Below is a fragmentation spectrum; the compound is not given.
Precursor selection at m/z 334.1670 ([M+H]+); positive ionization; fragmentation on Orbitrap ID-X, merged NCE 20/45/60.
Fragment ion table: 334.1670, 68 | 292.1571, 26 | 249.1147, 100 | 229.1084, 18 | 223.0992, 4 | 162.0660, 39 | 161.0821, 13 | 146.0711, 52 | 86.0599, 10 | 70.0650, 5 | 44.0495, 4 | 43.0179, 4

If [M+H]+ is correct, the neutral compound is 334.1670 - 1.0073 = 333.1597 Da.
Taking C16H20FN5O2 from the 19 candidates at 5 ppm (-1.1 ppm error, RDBE 9).
The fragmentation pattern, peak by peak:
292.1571 C14H19FN5O+, loss of ketene (C2H2O)
249.1147 C12H14FN4O+, loss of C4H7NO
229.1084 C12H13N4O+, loss of C4H8FNO
161.0821 C8H9N4+, loss of C8H12FNO2
146.0711 C8H8N3+, loss of C8H13FN2O2
ID: CC(=O)N1CCN(c2cc(-c3noc(C(C)(C)F)n3)ccn2)CC1  FORMULA: C16H20FN5O2
